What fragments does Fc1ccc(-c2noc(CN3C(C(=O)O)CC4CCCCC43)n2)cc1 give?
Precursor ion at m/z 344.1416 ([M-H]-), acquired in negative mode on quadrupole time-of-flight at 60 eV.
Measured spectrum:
mass_to_charge=82.019, int=0.64
mass_to_charge=92.051, int=0.29, annotation=C6H6N-
mass_to_charge=92.054, int=0.08
mass_to_charge=95.025, int=0.39
mass_to_charge=95.028, int=0.14, annotation=C6H4F-
mass_to_charge=97.040, int=0.20
mass_to_charge=100.019, int=0.58
mass_to_charge=120.025, int=1.00
mass_to_charge=120.081, int=0.66, annotation=C8H10N-
mass_to_charge=134.044, int=0.08
mass_to_charge=161.052, int=0.22, annotation=C9H6FN2-
mass_to_charge=168.105, int=0.08
mass_to_charge=176.040, int=0.42, annotation=C9H5FN2O-
mass_to_charge=177.104, int=0.18, annotation=C10H13N2O-
mass_to_charge=189.046, int=0.08
mass_to_charge=189.050, int=0.23
CCS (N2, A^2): 190.1
